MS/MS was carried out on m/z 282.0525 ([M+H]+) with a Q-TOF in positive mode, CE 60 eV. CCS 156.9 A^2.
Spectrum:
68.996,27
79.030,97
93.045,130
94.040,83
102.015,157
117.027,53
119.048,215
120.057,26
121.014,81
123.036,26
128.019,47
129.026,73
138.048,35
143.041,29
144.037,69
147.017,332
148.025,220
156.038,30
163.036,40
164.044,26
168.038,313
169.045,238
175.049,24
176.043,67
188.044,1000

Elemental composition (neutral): C9H10F3N3O2S. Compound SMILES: O=S1(=O)CCN(c2nccc(C(F)(F)F)n2)CC1.
